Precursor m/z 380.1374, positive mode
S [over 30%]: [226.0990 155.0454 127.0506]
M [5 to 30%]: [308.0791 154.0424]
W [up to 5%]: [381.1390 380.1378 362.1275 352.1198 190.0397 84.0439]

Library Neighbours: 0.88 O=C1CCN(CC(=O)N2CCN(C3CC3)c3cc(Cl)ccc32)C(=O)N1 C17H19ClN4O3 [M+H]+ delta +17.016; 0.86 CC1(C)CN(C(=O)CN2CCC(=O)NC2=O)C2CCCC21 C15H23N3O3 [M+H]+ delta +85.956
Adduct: [M+H]+
Neutral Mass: 379.1299
Candidate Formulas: C18H22ClN3O4 (+0.6 ppm), C12H23F2NO10 (+3.0 ppm), C11H16F3N9O3 (-7.1 ppm); 115 CHNOPSFCl formulas within 10 ppm
Formula: C18H22ClN3O4
Smiles: CC1(C)COC(c2cccc(Cl)c2)CN1C(=O)CN1CCC(=O)NC1=O
Instrument: Bruker timsTOF Pro 2
Collision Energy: 20 eV
Ccs: 267.1
